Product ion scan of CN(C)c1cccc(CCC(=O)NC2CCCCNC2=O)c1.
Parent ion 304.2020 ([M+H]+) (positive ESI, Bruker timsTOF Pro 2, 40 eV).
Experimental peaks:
# m/z abundance ion
84.081 13 C5H10N+
91.055 2 C7H7+
93.071 2 C7H9+
118.066 3 C8H8N+
119.073 2 C8H9N+
129.103 5 C6H13N2O+
132.081 3 C9H10N+
133.089 15 C9H11N+
134.097 100 C9H12N+
148.113 40 C10H14N+
161.084 3 C10H11NO+
175.123 2 C11H15N2+
176.108 35 C11H14NO+
